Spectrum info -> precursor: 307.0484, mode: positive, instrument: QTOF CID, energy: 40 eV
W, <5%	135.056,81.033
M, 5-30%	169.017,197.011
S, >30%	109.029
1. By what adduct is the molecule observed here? [M+H]+
2. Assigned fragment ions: 197.011 C8H6ClN2O2+; 169.017 C7H6ClN2O+; 109.029 C6H5O2+
3. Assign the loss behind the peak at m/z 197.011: C6H6O2
4. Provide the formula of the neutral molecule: C14H11ClN2O4
5. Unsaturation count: 10
6. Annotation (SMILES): Cc1ccoc1C(=O)Nc1cc2c(cc1Cl)NC(=O)CO2
